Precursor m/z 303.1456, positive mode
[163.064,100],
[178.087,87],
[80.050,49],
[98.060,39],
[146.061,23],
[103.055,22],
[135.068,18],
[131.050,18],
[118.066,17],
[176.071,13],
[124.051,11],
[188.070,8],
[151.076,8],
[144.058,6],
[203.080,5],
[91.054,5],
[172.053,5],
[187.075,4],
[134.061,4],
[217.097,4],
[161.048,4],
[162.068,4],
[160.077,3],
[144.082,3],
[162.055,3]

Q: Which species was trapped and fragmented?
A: [M+H]+
Q: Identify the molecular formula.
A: C15H18N4O3
Q: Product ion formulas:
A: 178.087 C10H12NO2+, 146.061 C9H8NO+, 135.068 C6H7N4+, 131.050 C9H7O+, 103.055 C8H7+
Q: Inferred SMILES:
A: CCn1cc(C(=O)N2CCc3cc(O)c(OC)cc3C2)nn1
Q: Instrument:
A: Bruker timsTOF Pro 2
Q: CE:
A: 40 eV
Q: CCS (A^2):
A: 172.4
